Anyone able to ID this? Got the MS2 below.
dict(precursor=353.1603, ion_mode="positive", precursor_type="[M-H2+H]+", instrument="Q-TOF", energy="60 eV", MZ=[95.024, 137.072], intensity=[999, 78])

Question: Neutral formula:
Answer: C19H22N4O3
Question: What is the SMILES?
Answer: CCCn1cc(C(=O)N2CCc3c(cccc3N3CCOC3=O)C2)cn1
